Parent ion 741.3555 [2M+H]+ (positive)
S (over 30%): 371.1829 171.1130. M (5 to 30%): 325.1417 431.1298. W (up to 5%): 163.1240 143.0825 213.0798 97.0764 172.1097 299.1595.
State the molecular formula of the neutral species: C18H22N6O3
Notes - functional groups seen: tertiary amine; carbamate; benzene ring; piperazine; pyrimidine
What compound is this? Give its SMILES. CCOC(=O)N1CCN(Cc2nnc3n(C)c(=O)c4ccccc4n23)CC1
MS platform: Bruker timsTOF Pro 2
Collision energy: 20/40/60 eV combined
Collision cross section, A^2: 263.3
